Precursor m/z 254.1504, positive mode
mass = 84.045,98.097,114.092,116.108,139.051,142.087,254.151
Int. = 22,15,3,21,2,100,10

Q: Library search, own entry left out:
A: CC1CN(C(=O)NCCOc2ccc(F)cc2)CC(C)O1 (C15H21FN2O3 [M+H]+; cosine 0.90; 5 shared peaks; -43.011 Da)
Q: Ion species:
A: [M+H]+
Q: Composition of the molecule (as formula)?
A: C12H19N3O3
Q: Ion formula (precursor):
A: C12H20N3O3+
Q: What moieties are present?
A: urea, morpholine
Q: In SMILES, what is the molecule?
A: Cc1noc(C)c1NC(=O)N1CC(C)OC(C)C1
Q: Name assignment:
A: N-(3,5-dimethyl-1,2-oxazol-4-yl)-2,6-dimethylmorpholine-4-carboxamide
Q: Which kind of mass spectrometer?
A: Bruker timsTOF Pro 2
Q: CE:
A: 20 eV
Q: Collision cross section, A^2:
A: 161.6
